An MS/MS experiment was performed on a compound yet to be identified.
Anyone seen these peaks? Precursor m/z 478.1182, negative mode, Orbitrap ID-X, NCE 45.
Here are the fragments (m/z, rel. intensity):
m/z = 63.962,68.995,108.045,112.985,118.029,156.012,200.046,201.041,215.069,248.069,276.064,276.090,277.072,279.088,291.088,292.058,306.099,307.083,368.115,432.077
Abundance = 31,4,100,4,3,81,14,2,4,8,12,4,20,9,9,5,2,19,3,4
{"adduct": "[M-H]-", "neutral_mass": "479.1263", "precursor_ion": "C23H20N5O5S-", "fragments": "432.077 C21H14N5O4S-; 307.083 C16H11N4O3-; 291.088 C16H11N4O2-; 279.088 C15H11N4O2-; 277.072 C15H9N4O2-; 156.012 C6H6NO2S-; 63.962 O2S-", "formula": "C23H21N5O5S", "groups": "methoxy, sulfonamide, benzene ring, pyridine, pyrimidine", "smiles": "COc1ccccc1Oc1c(NS(=O)(=O)c2ccc(C)cn2)nc(-c2ccncc2)nc1OC", "name": "Avosentan"}
